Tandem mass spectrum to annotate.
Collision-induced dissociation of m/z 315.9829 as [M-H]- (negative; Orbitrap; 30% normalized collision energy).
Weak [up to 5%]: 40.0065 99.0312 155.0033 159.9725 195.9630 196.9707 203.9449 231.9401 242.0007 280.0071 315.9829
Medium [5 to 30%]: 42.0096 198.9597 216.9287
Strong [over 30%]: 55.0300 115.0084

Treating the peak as [M-H]- leaves a neutral of 315.9829 + 1.0073 = 316.9902 Da.
Searched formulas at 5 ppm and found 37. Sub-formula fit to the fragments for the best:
C9H9ClN5O2PS -0.4 ppm, 100%
C10H9Cl2N5OS -1.0 ppm, 100%
C7H10Cl2FN5O2S -4.6 ppm, 100%
Candidate C10H9Cl2N5OS preferred (-1.0 ppm, RDBE 8); candidates such as C9H9ClN5O2PS achieve the same coverage only with more heteroatom kinds.
Subformula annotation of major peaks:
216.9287 C8H3Cl2OS-, loss of C2H5N5
115.0084 C2H3N4S-, loss of C8H5Cl2NO
Fragment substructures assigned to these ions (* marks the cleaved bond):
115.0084 *Sc1nnnn1C
The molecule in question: N-(2,4-dichlorophenyl)-2-[(1-methyl-1H-tetrazol-5-yl)sulfanyl]acetamide (C10H9Cl2N5OS), SMILES Cn1nnnc1SCC(=O)Nc1ccc(Cl)cc1Cl.
